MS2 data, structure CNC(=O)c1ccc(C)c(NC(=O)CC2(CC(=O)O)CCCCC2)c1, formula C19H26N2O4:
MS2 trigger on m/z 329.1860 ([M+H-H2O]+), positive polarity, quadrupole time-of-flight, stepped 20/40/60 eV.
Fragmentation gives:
m/z=95.0858 rel=12, m/z=123.0806 rel=20, m/z=130.0653 rel=11, m/z=157.0768 rel=50, m/z=174.1038 rel=23, m/z=191.0819 rel=13, m/z=298.1425 rel=50, m/z=329.1873 rel=100
